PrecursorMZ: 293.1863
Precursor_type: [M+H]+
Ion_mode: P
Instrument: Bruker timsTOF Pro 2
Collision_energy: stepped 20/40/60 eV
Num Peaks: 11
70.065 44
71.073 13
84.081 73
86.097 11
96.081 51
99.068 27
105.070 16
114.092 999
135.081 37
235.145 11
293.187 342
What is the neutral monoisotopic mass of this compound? 292.1787. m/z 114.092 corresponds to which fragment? C6H12NO+. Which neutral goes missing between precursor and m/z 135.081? C7H14N2O2. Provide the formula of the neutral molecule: C16H24N2O3. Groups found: amide; methoxy; tertiary amine; benzene ring; morpholine. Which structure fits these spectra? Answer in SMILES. COc1ccc(CCNC(=O)CN2CCOC(C)C2)cc1.
